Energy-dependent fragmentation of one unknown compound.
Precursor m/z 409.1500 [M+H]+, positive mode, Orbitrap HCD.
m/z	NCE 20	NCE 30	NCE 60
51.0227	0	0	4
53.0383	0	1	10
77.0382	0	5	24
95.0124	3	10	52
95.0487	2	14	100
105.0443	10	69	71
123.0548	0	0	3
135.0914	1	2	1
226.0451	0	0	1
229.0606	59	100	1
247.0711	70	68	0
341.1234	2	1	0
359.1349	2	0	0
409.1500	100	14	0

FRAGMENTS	229.0606 C12H9N2O3+, 105.0443 C6H5N2+, 95.0124 C5H3O2+, 77.0382 C6H5+, 53.0383 C4H5+
FORMULA	C21H20N4O5
SMILES	COc1cc(=O)n(-c2ccccc2)nc1C(=O)N1CCN(C(=O)c2ccco2)CC1
